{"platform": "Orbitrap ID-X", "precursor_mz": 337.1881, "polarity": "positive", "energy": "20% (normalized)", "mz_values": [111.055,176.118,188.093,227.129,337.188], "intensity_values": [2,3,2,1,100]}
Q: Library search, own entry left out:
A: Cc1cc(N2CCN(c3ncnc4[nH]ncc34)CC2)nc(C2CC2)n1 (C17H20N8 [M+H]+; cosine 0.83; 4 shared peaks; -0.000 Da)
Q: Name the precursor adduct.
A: [M+H]+
Q: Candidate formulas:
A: C17H20N8 (-0.8 ppm), C16H30ClFN2S (+1.8 ppm), C15H29ClN2O4 (-2.3 ppm), C14H29FN4S2 (-2.8 ppm), C14H26F2N4OS (+3.8 ppm); 13 CHNOPSFCl formulas within 5 ppm
Q: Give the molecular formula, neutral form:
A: C17H20N8
Q: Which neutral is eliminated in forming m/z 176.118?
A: C7H7N5
Q: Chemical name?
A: 6-(4-{2-methyl-5H,6H,7H-cyclopenta[d]pyrimidin-4-yl}piperazin-1-yl)-9H-purine
Q: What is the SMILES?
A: Cc1nc2c(c(N3CCN(c4ncnc5nc[nH]c45)CC3)n1)CCC2
